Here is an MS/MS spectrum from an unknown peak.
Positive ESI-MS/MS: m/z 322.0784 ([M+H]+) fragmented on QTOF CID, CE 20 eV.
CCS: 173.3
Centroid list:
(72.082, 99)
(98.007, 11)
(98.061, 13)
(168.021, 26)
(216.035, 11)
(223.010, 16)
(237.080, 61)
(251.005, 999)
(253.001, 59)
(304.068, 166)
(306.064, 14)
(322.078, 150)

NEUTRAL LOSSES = H2O (water) to 304.068, C4H9N (pyrrolidine) to 251.005
FORMULA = C15H16ClN3OS
SMILES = O=C(c1cc(Cl)ccc1NCc1nccs1)N1CCCC1
